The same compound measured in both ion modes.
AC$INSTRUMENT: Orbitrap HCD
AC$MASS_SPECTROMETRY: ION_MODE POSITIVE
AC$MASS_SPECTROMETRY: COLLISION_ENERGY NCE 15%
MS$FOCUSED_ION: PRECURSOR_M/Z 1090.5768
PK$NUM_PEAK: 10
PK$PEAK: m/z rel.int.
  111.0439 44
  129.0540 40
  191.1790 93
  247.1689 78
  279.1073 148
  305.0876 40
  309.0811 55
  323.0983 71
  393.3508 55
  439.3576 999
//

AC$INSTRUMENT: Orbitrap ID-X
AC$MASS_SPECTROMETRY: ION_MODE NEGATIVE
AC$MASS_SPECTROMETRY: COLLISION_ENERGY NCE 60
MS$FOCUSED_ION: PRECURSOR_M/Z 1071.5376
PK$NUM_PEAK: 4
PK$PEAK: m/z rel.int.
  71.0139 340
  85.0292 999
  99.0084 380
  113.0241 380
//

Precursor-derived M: 1072.5430 from 1090.5768 as [M+NH4]+; 1072.5449 from 1071.5376 as [M-H]-.
Formula	C53H84O22
Fragments	from the [M-H]- precursor, 113.0241 C5H5O3-, 99.0084 C4H3O3-, 85.0292 C4H5O2-, 71.0139 C3H3O2-
Class	Terpene glycosides
Smiles	CC1OC(OC2C(O)COC(OC3C(OC4CCC5(C)C(CCC6(C)C5CC=C5C7CC(C)(C)CCC7(C(=O)OC7OC(CO)C(O)C(O)C7O)CCC56C)C4(C)C)OC(C(=O)O)C(O)C3O)C2O)C(O)C(O)C1O
